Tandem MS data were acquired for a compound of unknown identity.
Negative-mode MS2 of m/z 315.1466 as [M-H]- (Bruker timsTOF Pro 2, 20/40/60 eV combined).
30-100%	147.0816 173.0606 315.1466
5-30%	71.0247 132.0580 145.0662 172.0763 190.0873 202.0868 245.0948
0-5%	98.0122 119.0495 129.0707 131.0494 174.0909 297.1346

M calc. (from [M-H]-): 315.1466 + 1.0073 = 316.1539 Da
Accurate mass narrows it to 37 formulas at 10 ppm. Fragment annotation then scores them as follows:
C16H20N4O3 +1.1 ppm, 100%
C9H20N10OS -1.1 ppm, 99%
C12H16N10O +9.6 ppm, 97%
m/z 129.0707 fits C10H9- from C16H20N4O3 but has no sub-formula in C9H20N10OS.
Taking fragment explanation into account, C16H20N4O3 ranks highest (+1.1 ppm; RDBE 9).
Can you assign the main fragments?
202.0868 C12H12NO2-, loss of C4H7N3O
190.0873 C11H12NO2-, loss of C5H7N3O
173.0606 C11H9O2-, loss of C5H10N4O
147.0816 C10H11O-, loss of C6H8N4O2
145.0662 C10H9O-, loss of C6H10N4O2
Explained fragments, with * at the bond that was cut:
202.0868 *CNC(=O)CC1CCOc2ccccc21
190.0873 *NC(=O)CC1CCOc2ccccc21
173.0606 *C(=O)CC1CCOc2ccccc21
147.0816 *CC1CCOc2ccccc21
Output: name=2-(3,4-dihydro-2H-1-benzopyran-4-yl)-N-{[3-(dimethylamino)-1,2,4-oxadiazol-5-yl]methyl}acetamide; formula=C16H20N4O3; smiles=CN(C)c1noc(CNC(=O)CC2CCOc3ccccc32)n1
